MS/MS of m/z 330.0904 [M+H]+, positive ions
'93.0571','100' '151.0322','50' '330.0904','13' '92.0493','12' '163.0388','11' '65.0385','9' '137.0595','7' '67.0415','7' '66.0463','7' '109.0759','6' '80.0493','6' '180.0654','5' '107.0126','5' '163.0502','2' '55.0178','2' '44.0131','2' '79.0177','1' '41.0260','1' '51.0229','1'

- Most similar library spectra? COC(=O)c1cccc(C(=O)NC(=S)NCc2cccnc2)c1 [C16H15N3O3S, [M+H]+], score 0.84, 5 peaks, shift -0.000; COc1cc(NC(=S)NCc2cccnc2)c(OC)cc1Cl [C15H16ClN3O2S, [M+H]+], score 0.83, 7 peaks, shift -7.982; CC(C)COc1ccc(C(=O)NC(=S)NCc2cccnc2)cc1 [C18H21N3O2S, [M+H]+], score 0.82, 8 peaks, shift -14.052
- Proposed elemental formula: C16H15N3O3S
- Please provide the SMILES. O=C(NC(=S)NCc1cccnc1)c1ccc2c(c1)OCCO2
- Instrument: Orbitrap ID-X, MSn scans merged into one pseudo-MS2
- Which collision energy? NCE 20/30/40/60 merged
